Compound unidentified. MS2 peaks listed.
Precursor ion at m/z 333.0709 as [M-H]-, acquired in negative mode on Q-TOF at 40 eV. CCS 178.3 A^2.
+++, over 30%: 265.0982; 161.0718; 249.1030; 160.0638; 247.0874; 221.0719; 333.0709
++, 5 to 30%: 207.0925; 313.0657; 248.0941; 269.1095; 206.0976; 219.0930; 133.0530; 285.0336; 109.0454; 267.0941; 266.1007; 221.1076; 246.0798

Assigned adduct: [M-H]-. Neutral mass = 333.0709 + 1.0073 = 334.0782 Da.
formula_candidates=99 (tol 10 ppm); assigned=C16H15FN2O3S; error=-1.7 ppm; rdbe=10
MS2 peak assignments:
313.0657 C16H13N2O3S-, loss of hydrogen fluoride (FH)
285.0336 C14H9N2O3S-, loss of C2H5F
161.0718 C9H9N2O-, loss of C7H5FO2S
160.0638 C9H8N2O-, loss of C7H6FO2S
133.0530 C8H7NO-, loss of C8H7FNO2S
Candidate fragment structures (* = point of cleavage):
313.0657 *c1cc(C)ccc1S(=O)(=O)Nc1ccc2c(c1)CCC(=O)N2
161.0718 *Nc1ccc2c(c1)CCC(=O)N2
160.0638 *Nc1ccc2c(c1)CCC(=O)N2
Answer: C16H15FN2O3S, c1cc(NS(=O)(=O)c2ccc(C)cc2F)cc2c1NC(=O)CC2
